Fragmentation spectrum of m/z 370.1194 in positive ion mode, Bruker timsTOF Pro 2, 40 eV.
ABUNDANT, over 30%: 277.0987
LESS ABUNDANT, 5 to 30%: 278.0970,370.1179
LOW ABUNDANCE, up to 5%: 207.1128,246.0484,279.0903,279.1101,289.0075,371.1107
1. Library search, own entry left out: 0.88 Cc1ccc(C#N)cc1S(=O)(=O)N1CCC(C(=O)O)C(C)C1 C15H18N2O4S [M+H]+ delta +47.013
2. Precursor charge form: [M+Na]+
3. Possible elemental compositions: C17H21N3O3S (-0.5 ppm), C15H23FNO5P (+1.1 ppm), C13H25F3NO2PS (+1.8 ppm), C14H23Cl2N5O (+6.4 ppm), C12H27FNO5PS (-8.6 ppm); 71 CHNOPSFCl formulas within 10 ppm
4. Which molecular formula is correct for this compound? C17H21N3O3S
5. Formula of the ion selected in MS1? C17H21N3NaO3S+
6. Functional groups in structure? amide; aniline nitrogen; sulfonamide; benzene ring
7. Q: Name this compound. N-{1-[3-(1,1-dioxo-1lambda6,2-thiazolidin-2-yl)phenyl]ethyl}-N-methyl-1H-pyrrole-2-carboxamide
8. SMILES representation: CC(c1cccc(N2CCCS2(=O)=O)c1)N(C)C(=O)c1ccc[nH]1
